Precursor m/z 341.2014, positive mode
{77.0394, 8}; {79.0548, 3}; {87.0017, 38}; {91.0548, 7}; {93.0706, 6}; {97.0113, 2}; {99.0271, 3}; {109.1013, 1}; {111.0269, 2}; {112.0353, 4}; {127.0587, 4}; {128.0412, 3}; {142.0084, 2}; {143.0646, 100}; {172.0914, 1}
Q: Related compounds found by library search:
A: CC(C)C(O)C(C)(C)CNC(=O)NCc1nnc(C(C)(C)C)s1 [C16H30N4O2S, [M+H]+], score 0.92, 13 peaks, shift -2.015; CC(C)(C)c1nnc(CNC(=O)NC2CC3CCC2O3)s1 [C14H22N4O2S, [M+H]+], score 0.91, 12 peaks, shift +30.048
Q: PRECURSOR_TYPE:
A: [M+H]+
Q: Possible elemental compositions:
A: C16H28N4O2S (+2.4 ppm), C21H25FN2O (-2.8 ppm), C9H25FN10OS (+7.0 ppm), C16H25FN4O3 (+9.0 ppm); 34 CHNOPSFCl formulas within 10 ppm
Q: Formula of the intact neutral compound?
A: C16H28N4O2S
Q: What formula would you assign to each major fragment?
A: 143.0646 C6H11N2S+, 87.0017 C2H3N2S+, 77.0394 C6H5+
Q: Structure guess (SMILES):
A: N(CC1CC(C)OC(C)C1)C(=O)NCc1nnc(C(C)(C)C)s1
Q: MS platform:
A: Bruker timsTOF Pro 2
Q: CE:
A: 60 eV
Q: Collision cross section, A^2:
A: 193.3
